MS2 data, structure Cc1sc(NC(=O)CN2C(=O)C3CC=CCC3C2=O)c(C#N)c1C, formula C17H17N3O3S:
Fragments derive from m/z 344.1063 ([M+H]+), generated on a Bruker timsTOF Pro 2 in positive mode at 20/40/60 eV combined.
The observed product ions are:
344.106	143
326.097	25
193.044	65
192.066	196
166.032	69
164.071	999
107.049	43
93.070	45
91.055	47
79.054	485
77.039	144
